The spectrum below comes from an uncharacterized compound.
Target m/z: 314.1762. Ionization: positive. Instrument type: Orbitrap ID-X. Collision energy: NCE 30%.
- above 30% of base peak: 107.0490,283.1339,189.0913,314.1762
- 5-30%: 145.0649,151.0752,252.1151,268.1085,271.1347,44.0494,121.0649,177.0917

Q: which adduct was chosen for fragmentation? [M+H]+
Exact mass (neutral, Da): 313.1678
Precursor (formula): C19H24NO3+
Peak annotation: 283.1339 C18H19O3+, 189.0913 C12H13O2+, 151.0752 C9H11O2+, 145.0649 C10H9O+, 107.0490 C7H7O+
Which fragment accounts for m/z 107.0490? C7H7O+
Which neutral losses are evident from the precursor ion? CH5N (methylamine) to 283.1339
Identify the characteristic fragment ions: 121.0649 = methoxybenzyl; 107.0490 = hydroxybenzyl
Predicted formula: C19H23NO3
Total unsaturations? 9
Based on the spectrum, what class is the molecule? Organoheterocyclic compounds > Isoquinolines and derivatives > Benzylisoquinolines
Present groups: phenol, methoxy, tertiary amine, benzene ring
What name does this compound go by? Armepavine
Propose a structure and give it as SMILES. COc1cc2c(cc1OC)C(Cc1ccc(O)cc1)N(C)CC2
